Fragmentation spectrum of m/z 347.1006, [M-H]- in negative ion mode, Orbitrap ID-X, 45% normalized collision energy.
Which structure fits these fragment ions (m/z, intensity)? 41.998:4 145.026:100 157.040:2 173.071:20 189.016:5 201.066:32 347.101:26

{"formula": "C18H15F3N2O2", "groups": "amide, lactam, benzene ring, trifluoromethyl", "smiles": "O=C(Nc1cccc(N2CCCC2=O)c1)c1ccc(C(F)(F)F)cc1"}
